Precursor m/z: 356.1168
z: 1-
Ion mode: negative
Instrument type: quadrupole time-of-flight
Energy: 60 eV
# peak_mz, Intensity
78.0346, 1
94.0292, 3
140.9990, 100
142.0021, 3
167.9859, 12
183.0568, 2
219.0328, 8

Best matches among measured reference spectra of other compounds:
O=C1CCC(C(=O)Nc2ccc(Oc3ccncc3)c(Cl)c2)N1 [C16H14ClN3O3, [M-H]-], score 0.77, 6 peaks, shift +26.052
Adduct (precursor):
[M-H]-
How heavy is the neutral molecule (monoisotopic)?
357.1244
Formulas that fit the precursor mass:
C19H20ClN3O2 (-0.9 ppm), C10H24N5O5PS (+1.4 ppm), C12H16F5N5O2 (+4.6 ppm), C15H24N3O3PS (-9.9 ppm); 72 CHNOPSFCl formulas within 10 ppm
Molecular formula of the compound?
C19H20ClN3O2
Fragment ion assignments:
219.0328 C11H8ClN2O-; 167.9859 C7H3ClNO2-; 94.0292 C5H4NO-
Please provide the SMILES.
NC1(C(=O)Nc2ccc(Oc3ccncc3)c(Cl)c2)CC2(CCC2)C1
